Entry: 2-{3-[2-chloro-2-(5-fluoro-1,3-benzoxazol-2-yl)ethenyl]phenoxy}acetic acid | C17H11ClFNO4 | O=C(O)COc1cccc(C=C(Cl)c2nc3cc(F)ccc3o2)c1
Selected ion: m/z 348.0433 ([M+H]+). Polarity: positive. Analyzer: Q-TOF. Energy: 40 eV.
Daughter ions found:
tall [> 30 %]: 238.0667; 254.0616; 260.0275; 266.0618; 267.0690; 288.0225
medium [5–30 %]: 209.0639; 225.0589; 226.0662; 237.0590; 272.0274; 290.0372
Ion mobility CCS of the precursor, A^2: 181.9
